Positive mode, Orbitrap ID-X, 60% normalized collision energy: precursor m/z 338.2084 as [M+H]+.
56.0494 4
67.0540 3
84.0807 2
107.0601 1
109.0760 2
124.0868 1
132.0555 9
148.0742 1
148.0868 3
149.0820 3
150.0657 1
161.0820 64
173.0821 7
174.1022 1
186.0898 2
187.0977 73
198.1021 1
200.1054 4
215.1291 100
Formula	C18H23N7
Fragments	215.1291 C12H15N4+, 187.0977 C10H11N4+, 161.0820 C8H9N4+
Rdbe	11
Groups	piperidine, pyrimidine
Smiles	Cc1cnc(N(C)C2CCCN(c3ncnc4c3ccn4C)C2)nc1
